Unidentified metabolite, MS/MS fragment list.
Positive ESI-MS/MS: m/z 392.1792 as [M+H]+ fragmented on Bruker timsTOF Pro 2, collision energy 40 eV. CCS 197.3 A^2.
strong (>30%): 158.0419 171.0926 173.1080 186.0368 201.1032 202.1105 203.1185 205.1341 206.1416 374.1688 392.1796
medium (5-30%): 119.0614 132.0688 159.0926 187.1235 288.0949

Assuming [M+H]+, what neutral mass results? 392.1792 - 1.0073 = 391.1719 Da.
Mass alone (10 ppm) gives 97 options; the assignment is C20H23F2N3O3, error +3.0 ppm, RDBE 10.
Product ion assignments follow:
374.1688 C20H22F2N3O2+, loss of water (H2O)
206.1416 C12H18N2O+, loss of C8H6F2NO2
202.1105 C12H14N2O+, loss of C8H10F2NO2
186.0368 C8H6F2NO2+, loss of C12H18N2O
158.0419 C7H6F2NO+, loss of C13H18N2O2
Each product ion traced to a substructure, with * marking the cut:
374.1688 *CC1CCN(c2ccccc2NC(=O)c2ccnc(OCC(F)F)c2)CC1
206.1416 *Nc1ccccc1N1CCC(CO)CC1
202.1105 *C(=O)Nc1ccccc1N1CCC(*)CC1
186.0368 *C(=O)c1ccnc(OCC(F)F)c1
It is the C20H23F2N3O3 compound drawn as C(O)C1CCN(c2ccccc2NC(=O)c2ccnc(OCC(F)F)c2)CC1.
